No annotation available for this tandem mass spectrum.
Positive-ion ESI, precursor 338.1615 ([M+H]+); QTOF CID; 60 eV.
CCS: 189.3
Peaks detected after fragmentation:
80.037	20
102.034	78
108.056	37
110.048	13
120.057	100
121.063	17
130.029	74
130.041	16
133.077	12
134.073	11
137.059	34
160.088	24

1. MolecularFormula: C18H19N5O2
2. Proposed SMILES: O=C(NCC1CC(OC)CN1c1ccncn1)c1ccc(C#N)cc1
